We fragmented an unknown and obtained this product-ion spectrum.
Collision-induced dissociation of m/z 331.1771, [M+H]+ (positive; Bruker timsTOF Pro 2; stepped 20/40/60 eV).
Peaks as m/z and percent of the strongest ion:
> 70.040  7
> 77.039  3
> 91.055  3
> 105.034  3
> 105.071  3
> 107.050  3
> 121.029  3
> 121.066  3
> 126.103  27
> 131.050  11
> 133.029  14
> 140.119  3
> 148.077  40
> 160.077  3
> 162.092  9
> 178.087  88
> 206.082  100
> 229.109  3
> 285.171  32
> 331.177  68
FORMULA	C17H22N4O3
SMILES	CC(C)Cn1ncnc1CN1CCOc2ccccc2C1C(=O)O
